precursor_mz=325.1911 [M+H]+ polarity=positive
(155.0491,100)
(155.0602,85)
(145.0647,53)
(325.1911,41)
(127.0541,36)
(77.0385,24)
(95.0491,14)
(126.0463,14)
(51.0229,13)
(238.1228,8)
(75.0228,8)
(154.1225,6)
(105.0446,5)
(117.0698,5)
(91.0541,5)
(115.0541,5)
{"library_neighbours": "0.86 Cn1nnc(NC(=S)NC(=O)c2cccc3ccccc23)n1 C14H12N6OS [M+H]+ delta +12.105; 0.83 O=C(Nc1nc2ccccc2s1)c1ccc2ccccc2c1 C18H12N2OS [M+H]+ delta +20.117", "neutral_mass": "324.1838", "formula": "C20H24N2O2", "diagnostic_ions": "77.0385 = phenyl", "smiles": "O=C(NCC1(N2CCOCC2)CCC1)c1cccc2ccccc12", "instrument": "Orbitrap ID-X, MSn scans merged into one pseudo-MS2", "collision_energy": "merged NCE 20/40/45/60"}
